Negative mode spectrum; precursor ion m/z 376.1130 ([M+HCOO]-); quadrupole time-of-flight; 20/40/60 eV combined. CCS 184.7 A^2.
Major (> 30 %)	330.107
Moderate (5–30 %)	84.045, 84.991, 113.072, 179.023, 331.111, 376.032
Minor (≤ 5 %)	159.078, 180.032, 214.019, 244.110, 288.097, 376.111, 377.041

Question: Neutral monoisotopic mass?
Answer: 331.1144
Question: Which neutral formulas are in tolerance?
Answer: C14H16F3N3O3 (+1.3 ppm), C12H15F6N3O (+8.7 ppm), C10H23Cl2N5O3 (-9.1 ppm); 57 CHNOPSFCl formulas within 10 ppm
Question: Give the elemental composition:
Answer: C14H16F3N3O3
Question: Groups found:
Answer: amide; urea; benzene ring; trifluoromethyl
Question: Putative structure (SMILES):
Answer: CC(=O)NC1CN(C(=O)NCc2cccc(OC(F)(F)F)c2)C1
Question: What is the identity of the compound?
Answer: 3-acetamido-N-{[3-(trifluoromethoxy)phenyl]methyl}azetidine-1-carboxamide
